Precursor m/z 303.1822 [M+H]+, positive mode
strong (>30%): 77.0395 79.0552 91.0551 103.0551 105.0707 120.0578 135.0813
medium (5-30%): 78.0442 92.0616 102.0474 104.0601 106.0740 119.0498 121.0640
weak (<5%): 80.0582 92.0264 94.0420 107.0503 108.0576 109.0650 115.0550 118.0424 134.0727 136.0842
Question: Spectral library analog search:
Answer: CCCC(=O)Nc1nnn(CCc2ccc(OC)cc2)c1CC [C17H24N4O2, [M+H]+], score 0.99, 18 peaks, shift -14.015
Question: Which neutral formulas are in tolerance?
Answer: C16H22N4O2 (+2.1 ppm), C11H23ClN8 (+5.0 ppm), C10H24F2N4O4 (-5.4 ppm); 16 CHNOPSFCl formulas within 10 ppm
Question: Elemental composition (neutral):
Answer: C16H22N4O2
Question: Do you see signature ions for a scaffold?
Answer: 91.0551 = benzyl/tropylium, 77.0395 = phenyl
Question: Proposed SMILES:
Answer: O=C(CC)Nc1nnn(CCc2ccc(OC)cc2)c1CC
Question: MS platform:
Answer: Bruker timsTOF Pro 2
Question: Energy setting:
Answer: 60 eV
Question: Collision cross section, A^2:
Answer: 172.1
